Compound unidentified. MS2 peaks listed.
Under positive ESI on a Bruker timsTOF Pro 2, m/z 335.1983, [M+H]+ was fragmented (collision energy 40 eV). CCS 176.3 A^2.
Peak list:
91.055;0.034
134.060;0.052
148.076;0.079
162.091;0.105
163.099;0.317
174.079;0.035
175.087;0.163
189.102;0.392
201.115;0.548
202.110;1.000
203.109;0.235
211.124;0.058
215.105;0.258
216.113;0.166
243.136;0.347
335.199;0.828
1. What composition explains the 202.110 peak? C10H12N5+
2. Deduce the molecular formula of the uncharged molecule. C19H22N6
3. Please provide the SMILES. Cc1cc(N)n(-c2cc(N3CCCC3Cc3ccccc3)ncn2)n1
4. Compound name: 1-[6-(2-benzylpyrrolidin-1-yl)pyrimidin-4-yl]-3-methyl-1H-pyrazol-5-amine
